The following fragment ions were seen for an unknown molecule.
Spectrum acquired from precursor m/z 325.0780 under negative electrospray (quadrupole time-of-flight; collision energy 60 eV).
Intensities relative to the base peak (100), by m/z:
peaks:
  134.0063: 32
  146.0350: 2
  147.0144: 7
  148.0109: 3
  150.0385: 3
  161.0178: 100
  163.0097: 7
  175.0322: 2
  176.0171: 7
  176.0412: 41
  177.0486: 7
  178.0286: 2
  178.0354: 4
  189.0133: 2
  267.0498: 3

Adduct [M-H]- -> M = 325.0780 + 1.0073 = 326.0853 Da
Mass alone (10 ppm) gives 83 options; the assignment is C16H14N4O2S, error +4.7 ppm, RDBE 12.
MS2 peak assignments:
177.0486 C9H9N2S-, loss of C7H4N2O2
176.0412 C9H8N2S-, loss of C7H5N2O2
176.0171 C9H6NOS-, loss of C7H7N3O
161.0178 C8H5N2S-, loss of C8H8N2O2
147.0144 C8H5NS-, loss of C8H8N3O2
134.0063 C7H4NS-, loss of C9H9N3O2
Our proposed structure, CCc1ccc2nc(NC(=O)c3ccc(C(N)=O)cn3)sc2c1, matches the formula C16H14N4O2S.
